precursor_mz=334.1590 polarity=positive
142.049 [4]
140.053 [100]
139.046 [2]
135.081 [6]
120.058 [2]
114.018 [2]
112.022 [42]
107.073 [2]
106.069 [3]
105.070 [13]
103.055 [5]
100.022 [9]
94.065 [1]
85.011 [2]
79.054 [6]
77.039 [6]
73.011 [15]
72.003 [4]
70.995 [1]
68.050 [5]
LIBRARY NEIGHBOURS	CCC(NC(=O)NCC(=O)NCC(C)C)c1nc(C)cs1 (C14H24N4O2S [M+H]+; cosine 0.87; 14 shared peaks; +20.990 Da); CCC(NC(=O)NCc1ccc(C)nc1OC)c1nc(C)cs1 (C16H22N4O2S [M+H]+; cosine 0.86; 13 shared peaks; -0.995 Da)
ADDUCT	[M+H]+
CANDIDATE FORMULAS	C13H26ClF2NO4 (-0.4 ppm), C17H23N3O2S (+1.9 ppm), C12H21F2N7S (-9.0 ppm), C15H22F3N3S (+9.2 ppm); 47 CHNOPSFCl formulas within 10 ppm
FORMULA	C17H23N3O2S
FRAGMENTS	140.053 C7H10NS+, 135.081 C9H11O+, 112.022 C5H6NS+, 105.070 C8H9+, 100.022 C4H6NS+, 79.054 C6H7+, 77.039 C6H5+, 68.050 C4H6N+
DIAGNOSTIC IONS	77.039 = phenyl
SMILES	CCC(NC(=O)NCCc1ccccc1OC)c1nc(C)cs1
INSTRUMENT	Bruker timsTOF Pro 2
COLLISION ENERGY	60 eV
CCS	174.0
